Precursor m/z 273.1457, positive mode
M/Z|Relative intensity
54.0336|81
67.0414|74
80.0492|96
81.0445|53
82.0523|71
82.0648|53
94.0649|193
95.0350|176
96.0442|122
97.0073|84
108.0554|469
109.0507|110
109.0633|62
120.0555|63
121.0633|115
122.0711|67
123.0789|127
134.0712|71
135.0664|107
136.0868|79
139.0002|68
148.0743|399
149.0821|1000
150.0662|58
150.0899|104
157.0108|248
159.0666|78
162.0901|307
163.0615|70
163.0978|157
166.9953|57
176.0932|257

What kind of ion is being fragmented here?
[M+H]+
What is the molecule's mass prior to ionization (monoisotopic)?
272.1386
Chemical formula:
C13H16N6O
What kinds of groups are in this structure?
pyrimidine
Putative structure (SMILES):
Cc1cc(CN(C)c2c(C)c(C)nc3ncnn23)no1
Which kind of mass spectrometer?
Orbitrap ID-X
CE:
NCE 60
